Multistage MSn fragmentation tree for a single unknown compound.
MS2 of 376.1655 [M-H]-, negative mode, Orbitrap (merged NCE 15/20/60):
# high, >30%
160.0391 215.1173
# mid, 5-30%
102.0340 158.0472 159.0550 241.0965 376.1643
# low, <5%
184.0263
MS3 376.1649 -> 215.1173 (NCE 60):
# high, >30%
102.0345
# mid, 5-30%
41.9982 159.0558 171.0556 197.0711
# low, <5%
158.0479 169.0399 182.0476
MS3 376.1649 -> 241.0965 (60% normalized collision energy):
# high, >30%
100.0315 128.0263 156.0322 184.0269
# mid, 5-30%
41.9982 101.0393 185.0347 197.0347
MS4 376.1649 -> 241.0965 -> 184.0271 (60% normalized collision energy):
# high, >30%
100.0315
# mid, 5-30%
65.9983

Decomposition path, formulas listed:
C22H22N3O3- -(C9H7NO2)-> C13H15N2O-
C22H22N3O3- -(C8H9NO)-> C14H13N2O2- -(C4H9)-> C10H4N2O2-
1. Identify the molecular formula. C22H23N3O3
2. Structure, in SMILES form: CC(C)Cn1nc(CC(=O)NCC(=O)c2ccccc2)c2ccccc2c1=O
3. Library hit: EiM08-38448
